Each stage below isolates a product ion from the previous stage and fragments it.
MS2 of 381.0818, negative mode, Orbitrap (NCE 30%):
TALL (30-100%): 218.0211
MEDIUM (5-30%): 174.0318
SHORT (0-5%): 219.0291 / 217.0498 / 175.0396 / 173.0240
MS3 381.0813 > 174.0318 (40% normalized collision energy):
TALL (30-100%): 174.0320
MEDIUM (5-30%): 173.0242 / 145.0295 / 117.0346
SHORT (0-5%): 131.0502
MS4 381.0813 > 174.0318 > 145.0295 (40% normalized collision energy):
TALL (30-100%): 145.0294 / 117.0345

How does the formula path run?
C17H17O10- -(C7H11O7)-> C10H6O3- -(CHO)-> C9H5O2-
Which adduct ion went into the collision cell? [M-H]-. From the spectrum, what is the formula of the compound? C17H18O10. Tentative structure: O=C(O)c1cc(O)c2cccc(O)c2c1OC1OC(CO)C(O)C(O)C1O.
